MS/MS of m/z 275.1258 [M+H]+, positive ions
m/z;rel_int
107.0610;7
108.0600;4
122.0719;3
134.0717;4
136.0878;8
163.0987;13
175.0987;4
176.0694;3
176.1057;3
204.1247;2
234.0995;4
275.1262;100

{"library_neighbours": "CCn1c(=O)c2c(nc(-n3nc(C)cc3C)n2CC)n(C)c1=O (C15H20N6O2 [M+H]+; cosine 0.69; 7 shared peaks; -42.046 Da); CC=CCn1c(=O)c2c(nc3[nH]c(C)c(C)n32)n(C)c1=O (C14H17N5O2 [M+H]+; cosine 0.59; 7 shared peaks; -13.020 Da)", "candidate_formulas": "C17H19FS (-2.3 ppm), C12H14N6O2 (+2.6 ppm), C8H19FN2O7 (+3.3 ppm), C7H15ClN10 (+5.7 ppm), C7H14F4N6O (+7.3 ppm); 23 CHNOPSFCl formulas within 10 ppm", "formula": "C12H14N6O2", "smiles": "Cc1cc(C)n(-c2nc3c(c(=O)[nH]c(=O)n3C)n2C)n1", "instrument": "Bruker timsTOF Pro 2", "collision_energy": "20/40/60 eV combined", "ccs": "159.0"}
